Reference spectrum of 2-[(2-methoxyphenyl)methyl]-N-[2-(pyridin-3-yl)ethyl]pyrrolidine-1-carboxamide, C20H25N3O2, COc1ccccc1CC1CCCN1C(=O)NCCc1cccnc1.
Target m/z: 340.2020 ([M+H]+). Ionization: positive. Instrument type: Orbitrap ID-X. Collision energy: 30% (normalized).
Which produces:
m/z 106.0651 : 13.0 = C7H8N+ | 121.0648 : 22.2 = C8H9O+ | 123.0917 : 4.7 = C7H11N2+ | 149.0710 : 19.3 = C8H9N2O+ | 175.1120 : 7.8 = C12H15O+ | 192.1385 : 100.0 = C12H18NO+ | 218.1179 : 21.9 = C13H16NO2+ | 340.2025 : 6.6 = C20H26N3O2+.
